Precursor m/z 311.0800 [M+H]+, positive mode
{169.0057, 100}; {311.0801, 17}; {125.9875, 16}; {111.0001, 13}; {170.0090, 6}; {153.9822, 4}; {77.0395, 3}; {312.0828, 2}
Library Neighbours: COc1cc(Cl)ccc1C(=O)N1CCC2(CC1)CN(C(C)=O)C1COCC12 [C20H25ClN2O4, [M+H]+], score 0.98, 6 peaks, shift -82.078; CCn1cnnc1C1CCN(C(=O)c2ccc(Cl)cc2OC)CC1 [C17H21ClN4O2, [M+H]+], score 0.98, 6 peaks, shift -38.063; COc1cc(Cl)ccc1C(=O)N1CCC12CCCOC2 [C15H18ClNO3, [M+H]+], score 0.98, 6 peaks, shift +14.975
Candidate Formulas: C11H18O8S (+1.6 ppm), C13H15FN4S2 (+1.6 ppm), C14H15ClN2O4 (+2.2 ppm), C13H18ClF2O2P (+8.5 ppm), C17H11FN2O3 (-8.5 ppm); 66 CHNOPSFCl formulas within 10 ppm
Formula: C14H15ClN2O4
Fragments: 169.0057 C8H6ClO2+; 153.9822 C7H3ClO2+; 125.9875 C6H3ClO+; 111.0001 C6H4Cl+
Diagnostic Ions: 77.0395 = phenyl
Groups: amide, methoxy, carbamate, benzene ring, aryl chloride
Smiles: COc1cc(Cl)ccc1C(=O)N1CC2(CN(C)C(=O)O2)C1
Instrument: Bruker timsTOF Pro 2
Collision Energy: 20/40/60 eV combined
Ccs: 173.3
